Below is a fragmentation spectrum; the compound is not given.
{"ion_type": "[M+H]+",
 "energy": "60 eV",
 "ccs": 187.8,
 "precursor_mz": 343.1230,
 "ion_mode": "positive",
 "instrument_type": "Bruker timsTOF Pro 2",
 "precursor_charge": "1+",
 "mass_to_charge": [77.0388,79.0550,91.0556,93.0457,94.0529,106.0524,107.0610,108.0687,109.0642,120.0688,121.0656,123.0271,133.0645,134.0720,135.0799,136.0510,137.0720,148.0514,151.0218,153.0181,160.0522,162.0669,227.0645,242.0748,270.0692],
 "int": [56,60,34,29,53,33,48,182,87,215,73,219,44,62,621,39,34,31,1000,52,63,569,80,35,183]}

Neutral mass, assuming [M+H]+: 343.1230 - 1.0073 = 342.1157 Da.
Tolerance 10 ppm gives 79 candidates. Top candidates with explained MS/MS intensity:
C17H18N4O2S +2.0 ppm, 100%
C12H13F3N8O -2.1 ppm, 99%
C14H16F2N4O4 +5.2 ppm, 100%
C13H18N4O7 -5.3 ppm, 100%
The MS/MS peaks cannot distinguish C17H18N4O2S from C13H18N4O7. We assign C17H18N4O2S (+2.0 ppm error, RDBE 11).
Reading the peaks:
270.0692 C14H12N3OS+, loss of C3H7NO
227.0645 C13H11N2S+, loss of C4H8N2O2
162.0669 C8H8N3O+, loss of C9H11NOS
151.0218 C8H7OS+, loss of C9H12N4O
123.0271 C7H7S+, loss of C10H12N4O2
120.0688 C7H8N2+, loss of C10H11N2O2S
108.0687 C6H8N2+, loss of C11H11N2O2S
The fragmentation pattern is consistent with CSc1ccccc1C(=O)Nc1ccc(N2CCNC(=O)C2)nc1, formula C17H18N4O2S.
